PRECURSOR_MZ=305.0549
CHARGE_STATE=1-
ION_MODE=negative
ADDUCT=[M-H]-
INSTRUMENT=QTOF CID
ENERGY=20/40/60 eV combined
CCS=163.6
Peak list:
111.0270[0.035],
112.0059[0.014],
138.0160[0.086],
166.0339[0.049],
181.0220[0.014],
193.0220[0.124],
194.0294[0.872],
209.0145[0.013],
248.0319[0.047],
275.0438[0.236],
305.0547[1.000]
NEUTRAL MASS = 306.0616
PRECURSOR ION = C15H8F3N2O2-
FRAGMENTS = 194.0294 C9H4F2N2O-; 193.0220 C9H3F2N2O-
FORMULA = C15H9F3N2O2
RDBE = 11
GROUPS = benzene ring; pyrimidine; aryl fluoride
NAME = 6,7-difluoro-2-[(4-fluorophenoxy)methyl]-3,4-dihydroquinazolin-4-one
SMILES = c1(F)cc2c(=O)[nH]c(COc3ccc(F)cc3)nc2cc1F
